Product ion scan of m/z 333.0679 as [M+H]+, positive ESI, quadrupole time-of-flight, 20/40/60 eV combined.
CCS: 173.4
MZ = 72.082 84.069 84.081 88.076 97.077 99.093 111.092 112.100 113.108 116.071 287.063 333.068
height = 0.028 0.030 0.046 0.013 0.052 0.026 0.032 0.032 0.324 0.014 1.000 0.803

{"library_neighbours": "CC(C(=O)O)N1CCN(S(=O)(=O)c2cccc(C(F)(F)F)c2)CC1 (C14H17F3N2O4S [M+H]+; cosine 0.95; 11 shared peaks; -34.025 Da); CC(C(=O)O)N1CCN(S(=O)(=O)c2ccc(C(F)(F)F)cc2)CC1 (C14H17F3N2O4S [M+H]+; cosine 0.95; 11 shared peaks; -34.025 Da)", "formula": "C13H17ClN2O4S", "fragments": "287.063 C12H16ClN2O2S+; 113.108 C6H13N2+; 112.100 C6H12N2+; 97.077 C5H9N2+; 84.081 C5H10N+", "neutral_losses": "CH2O2 (formic acid (or H2O + CO)) to 287.063", "rdbe": "6", "smiles": "CC(C(=O)O)N1CCN(S(=O)(=O)c2ccc(Cl)cc2)CC1"}
